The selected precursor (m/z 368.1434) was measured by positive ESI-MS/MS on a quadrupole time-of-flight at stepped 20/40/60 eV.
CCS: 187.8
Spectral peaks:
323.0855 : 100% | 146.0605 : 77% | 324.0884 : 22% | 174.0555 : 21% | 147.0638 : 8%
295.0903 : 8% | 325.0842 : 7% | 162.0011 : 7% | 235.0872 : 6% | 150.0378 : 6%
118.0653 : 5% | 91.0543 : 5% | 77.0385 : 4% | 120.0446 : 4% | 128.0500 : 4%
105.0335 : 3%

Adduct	[M+H]+
Formula	C20H21N3O2S
Smiles	Cc1ccc(-n2c(SC(C)C(=O)N(C)C)nc3ccccc3c2=O)cc1
